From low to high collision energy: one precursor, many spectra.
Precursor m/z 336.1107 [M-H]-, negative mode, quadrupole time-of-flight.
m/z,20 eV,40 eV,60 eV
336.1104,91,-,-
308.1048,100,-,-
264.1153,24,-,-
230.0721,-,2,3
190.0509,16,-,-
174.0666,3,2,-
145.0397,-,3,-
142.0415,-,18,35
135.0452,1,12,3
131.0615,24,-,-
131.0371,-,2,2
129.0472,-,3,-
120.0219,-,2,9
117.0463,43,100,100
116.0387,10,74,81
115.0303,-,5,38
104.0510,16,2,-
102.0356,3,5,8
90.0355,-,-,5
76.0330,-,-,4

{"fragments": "190.0509 C10H8NO3-, 135.0452 C8H7O2-, 104.0510 C7H6N-", "formula": "C17H15N5O3", "smiles": "COC(=O)c1ccc(CNC(=O)c2cccc(-n3cnnn3)c2)cc1"}
